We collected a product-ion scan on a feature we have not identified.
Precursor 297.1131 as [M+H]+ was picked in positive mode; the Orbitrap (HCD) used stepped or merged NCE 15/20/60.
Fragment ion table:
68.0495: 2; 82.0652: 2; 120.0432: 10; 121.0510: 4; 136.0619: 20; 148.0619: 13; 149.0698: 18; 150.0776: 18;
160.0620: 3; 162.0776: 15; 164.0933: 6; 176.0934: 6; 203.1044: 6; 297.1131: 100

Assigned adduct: [M+H]+. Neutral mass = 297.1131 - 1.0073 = 296.1058 Da.
Of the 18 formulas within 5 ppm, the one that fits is C11H16N6O2S (+0.9 ppm, RDBE 7).
Working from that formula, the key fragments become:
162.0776 C7H8N5+, loss of C4H9NO2S
150.0776 C6H8N5+, loss of C5H9NO2S
149.0698 C6H7N5+, loss of C5H10NO2S
148.0619 C6H6N5+, loss of C5H11NO2S
136.0619 C5H6N5+, loss of C6H11NO2S; protonated adenine
The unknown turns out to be 6-[(3S)-4-methanesulfonyl-3-methylpiperazin-1-yl]-7H-purine; its formula is C11H16N6O2S and its SMILES is CC1CN(c2ncnc3nc[nH]c23)CCN1S(C)(=O)=O.
